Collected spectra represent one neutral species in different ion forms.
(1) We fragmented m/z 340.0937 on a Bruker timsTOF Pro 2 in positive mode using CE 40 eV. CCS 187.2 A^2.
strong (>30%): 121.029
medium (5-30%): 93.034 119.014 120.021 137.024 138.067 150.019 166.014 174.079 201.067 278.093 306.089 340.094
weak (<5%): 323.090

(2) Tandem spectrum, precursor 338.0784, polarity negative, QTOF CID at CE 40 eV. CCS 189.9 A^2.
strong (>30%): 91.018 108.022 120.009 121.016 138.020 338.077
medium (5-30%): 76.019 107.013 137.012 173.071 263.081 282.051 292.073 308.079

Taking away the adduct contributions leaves 339.0864 from 340.0937 as [M+H]+; 339.0857 from 338.0784 as [M-H]-.
1. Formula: C17H13N3O5
2. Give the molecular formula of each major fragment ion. from the [M+H]+ precursor, 306.089 C17H12N3O3+, 174.079 C10H10N2O+, 166.014 C7H4NO4+, 121.029 C7H5O2+, 93.034 C6H5O+
3. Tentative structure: Cc1cnc(-c2cccc(NC(=O)c3ccc([N+](=O)[O-])c(O)c3)c2)o1
